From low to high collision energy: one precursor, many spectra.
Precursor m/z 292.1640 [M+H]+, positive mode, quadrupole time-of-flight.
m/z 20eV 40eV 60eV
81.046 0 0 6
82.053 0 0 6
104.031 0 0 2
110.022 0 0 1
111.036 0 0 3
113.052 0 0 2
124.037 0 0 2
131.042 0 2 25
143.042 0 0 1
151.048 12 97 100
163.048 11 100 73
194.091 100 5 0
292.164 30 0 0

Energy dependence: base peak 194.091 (C7H11F3N3+) at low CE -> 151.048 (C5H6F3N2+) at high CE.
Question: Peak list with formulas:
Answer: 194.091 C7H11F3N3+, 163.048 C6H6F3N2+, 151.048 C5H6F3N2+
Question: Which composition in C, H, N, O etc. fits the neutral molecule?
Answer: C13H20F3N3O
Question: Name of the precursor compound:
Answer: N,3,3-trimethyl-N-{[1-(2,2,2-trifluoroethyl)-1H-imidazol-2-yl]methyl}butanamide
Question: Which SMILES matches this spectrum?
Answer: CN(Cc1nccn1CC(F)(F)F)C(=O)CC(C)(C)C
